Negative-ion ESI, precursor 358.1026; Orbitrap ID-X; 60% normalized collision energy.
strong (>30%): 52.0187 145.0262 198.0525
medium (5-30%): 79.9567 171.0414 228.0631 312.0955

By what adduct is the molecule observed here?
[M+HCOO]-
Which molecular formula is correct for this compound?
C14H14F3N3O2
Suggested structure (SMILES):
Cn1c(NCc2cccc(C(F)(F)F)c2)cc(=O)n(C)c1=O
